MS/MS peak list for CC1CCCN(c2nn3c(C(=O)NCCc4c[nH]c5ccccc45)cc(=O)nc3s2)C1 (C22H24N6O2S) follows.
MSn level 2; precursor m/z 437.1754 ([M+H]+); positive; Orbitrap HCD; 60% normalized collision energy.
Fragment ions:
|| mass/charge || I(rel) || annotation ||
|| 55.0539 || 106 || C4H7+ ||
|| 83.0850 || 54 || C6H11+ ||
|| 98.0959 || 58 || C6H12N+ ||
|| 117.0694 || 57 ||  ||
|| 125.1069 || 258 ||  ||
|| 136.1117 || 140 ||  ||
|| 143.0724 || 45 ||  ||
|| 144.0803 || 1000 || C10H10N+ ||
|| 164.1180 || 52 ||  ||
|| 251.0957 || 796 || C11H15N4OS+ ||
|| 294.1020 || 192 || C12H16N5O2S+ ||
|| 306.1021 || 192 || C13H16N5O2S+ ||
